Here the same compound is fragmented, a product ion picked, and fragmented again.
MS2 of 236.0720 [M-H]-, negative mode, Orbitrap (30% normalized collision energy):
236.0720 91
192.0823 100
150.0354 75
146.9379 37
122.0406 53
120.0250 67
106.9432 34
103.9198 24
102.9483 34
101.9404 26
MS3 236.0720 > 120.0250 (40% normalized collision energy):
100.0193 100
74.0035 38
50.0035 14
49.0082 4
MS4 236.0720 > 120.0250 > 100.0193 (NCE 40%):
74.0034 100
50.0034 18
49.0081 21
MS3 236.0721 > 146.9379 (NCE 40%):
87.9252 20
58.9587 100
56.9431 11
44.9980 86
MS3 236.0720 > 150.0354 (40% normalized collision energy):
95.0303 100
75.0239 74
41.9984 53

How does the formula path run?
C12H11FNO3- -(C5H8O3)-> C7H3FN- -(FH)-> C7H2N-
- Which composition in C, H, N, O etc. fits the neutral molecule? C12H12FNO3
- What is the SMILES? O=C(O)C1CC(=O)N(Cc2cccc(F)c2)C1
